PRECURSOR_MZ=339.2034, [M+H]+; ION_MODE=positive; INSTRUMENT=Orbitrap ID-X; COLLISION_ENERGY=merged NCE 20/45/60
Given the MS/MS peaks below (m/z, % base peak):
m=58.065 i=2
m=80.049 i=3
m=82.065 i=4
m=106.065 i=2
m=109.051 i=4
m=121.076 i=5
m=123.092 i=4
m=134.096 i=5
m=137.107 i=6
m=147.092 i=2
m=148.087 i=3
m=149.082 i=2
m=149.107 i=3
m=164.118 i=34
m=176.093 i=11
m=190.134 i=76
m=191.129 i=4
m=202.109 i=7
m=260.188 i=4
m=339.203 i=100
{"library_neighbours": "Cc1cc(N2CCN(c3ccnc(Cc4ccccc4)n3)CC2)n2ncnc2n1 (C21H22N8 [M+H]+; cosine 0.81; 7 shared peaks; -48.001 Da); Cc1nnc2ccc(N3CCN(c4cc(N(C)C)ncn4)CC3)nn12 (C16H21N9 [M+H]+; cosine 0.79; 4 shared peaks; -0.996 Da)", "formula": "C17H22N8", "precursor_ion": "C17H23N8+", "fragments": "202.109 C10H12N5+; 191.129 C10H15N4+; 190.134 C11H16N3+; 176.093 C8H10N5+; 164.118 C9H14N3+; 149.107 C9H13N2+; 123.092 C7H11N2+; 121.076 C7H9N2+", "smiles": "c1(C)c(C)nc(C)nc1N1CCN(c2cc(C)nc3ncnn23)CC1", "name": "2,4,5-trimethyl-6-(4-{5-methyl-[1,2,4]triazolo[1,5-a]pyrimidin-7-yl}piperazin-1-yl)pyrimidine"}
